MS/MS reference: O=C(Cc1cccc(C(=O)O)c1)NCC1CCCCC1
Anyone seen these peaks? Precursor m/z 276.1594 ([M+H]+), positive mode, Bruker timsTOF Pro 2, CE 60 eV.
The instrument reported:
s above 30% of base peak: [89.0393 [C7H5+], 116.0500 [C8H6N+]]
m 5-30%: [77.0391 [C6H5+], 79.0551 [C6H7+], 91.0546 [C7H7+], 106.0653 [C7H8N+], 107.0494 [C7H7O+], 117.0339 [C8H5O+], 134.0604 [C8H8NO+], 135.0447 [C8H7O2+], 162.0561 [C9H8NO2+]]
w below 5%: [90.0471 [C7H6+]]
